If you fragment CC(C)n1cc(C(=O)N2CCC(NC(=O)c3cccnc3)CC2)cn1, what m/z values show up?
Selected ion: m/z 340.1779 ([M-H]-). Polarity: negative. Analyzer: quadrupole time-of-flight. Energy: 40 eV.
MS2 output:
>30%: 78.0358 [C5H4N-]
5-30%: 152.0840 [C7H10N3O-] / 175.0869 [C10H11N2O-] / 204.1144 [C11H14N3O-] / 205.1094 [C10H13N4O-]
